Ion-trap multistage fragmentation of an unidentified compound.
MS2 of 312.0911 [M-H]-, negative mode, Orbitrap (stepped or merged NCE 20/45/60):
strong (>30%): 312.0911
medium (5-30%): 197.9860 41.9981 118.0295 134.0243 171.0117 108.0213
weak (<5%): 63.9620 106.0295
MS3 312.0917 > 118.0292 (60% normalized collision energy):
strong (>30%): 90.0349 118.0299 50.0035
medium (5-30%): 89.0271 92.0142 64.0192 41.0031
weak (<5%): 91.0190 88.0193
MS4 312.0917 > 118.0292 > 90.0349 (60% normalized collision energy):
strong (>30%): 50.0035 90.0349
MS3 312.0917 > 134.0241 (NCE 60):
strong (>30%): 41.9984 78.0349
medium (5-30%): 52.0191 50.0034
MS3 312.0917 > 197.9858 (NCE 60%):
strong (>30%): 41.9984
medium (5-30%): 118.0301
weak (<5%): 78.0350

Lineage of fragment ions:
C14H18NO5S- -(C7H14O)-> C7H4NO4S-
{"formula": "C14H19NO5S", "smiles": "COc1ccc(S(=O)(=O)NC(=O)C(C)OCC2CC2)cc1"}
